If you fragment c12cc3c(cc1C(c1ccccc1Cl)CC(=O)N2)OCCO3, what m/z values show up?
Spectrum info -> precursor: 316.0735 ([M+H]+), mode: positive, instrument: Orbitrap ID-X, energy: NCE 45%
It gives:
strong (>30%): 150.0548 204.0655 238.0864 274.0631 316.0735
medium (5-30%): 137.0152 138.9944 152.0705 165.0102 178.0499 186.0551 298.0631
